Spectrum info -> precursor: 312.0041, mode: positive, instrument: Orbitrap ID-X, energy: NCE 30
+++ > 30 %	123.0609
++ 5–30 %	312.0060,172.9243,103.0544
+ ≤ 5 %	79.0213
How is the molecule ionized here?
[M+H]+
Mass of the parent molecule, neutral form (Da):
310.9957
Assigned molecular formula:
C13H11BrFNO2
Formula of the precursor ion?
C13H12BrFNO2+
Structure, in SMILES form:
O=C(NCCc1ccc(F)cc1)c1ccc(Br)o1
Compound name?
5-bromo-N-[2-(4-fluorophenyl)ethyl]-2-furamide
